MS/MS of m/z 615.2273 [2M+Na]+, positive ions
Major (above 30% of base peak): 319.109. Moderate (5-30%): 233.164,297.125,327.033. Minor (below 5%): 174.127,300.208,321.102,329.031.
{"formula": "C14H20N2O3S", "rdbe": "6", "smiles": "c1ccccc1CS(=O)(=O)N1CCCC(NC(C)=O)C1", "name": "N-(1-phenylmethanesulfonylpiperidin-3-yl)acetamide", "instrument": "Bruker timsTOF Pro 2", "collision_energy": "20/40/60 eV combined", "ccs": "228.2"}
